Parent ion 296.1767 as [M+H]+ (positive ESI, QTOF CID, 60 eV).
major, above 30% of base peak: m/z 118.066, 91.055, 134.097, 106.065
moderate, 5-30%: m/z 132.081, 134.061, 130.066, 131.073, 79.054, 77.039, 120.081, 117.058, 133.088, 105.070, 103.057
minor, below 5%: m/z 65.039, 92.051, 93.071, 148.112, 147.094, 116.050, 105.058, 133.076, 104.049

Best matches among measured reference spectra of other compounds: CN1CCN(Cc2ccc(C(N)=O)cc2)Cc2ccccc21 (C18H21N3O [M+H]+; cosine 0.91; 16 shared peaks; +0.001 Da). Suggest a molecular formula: C18H21N3O. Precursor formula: C18H22N3O+. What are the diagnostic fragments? 91.055 = benzyl/tropylium, 77.039 = phenyl. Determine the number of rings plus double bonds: 10. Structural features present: amide; tertiary amine; aniline nitrogen; benzene ring. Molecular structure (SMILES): c12ccccc1N(C)CCN(Cc1cccc(C(N)=O)c1)C2. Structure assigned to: 3-[(1-methyl-2,3,4,5-tetrahydro-1H-1,4-benzodiazepin-4-yl)methyl]benzamide.
